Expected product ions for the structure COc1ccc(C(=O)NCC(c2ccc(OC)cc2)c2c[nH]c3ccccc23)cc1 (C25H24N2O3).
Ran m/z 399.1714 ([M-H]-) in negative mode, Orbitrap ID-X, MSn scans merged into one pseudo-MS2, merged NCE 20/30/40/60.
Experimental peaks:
41.998 32 CNO-
150.055 21 C8H8NO2-
158.060 3 C10H8NO-
190.065 3 C14H8N-
192.081 5 C14H10N-
218.060 9 C15H8NO-
220.076 100 C15H10NO-
399.169 21 C25H23N2O3-
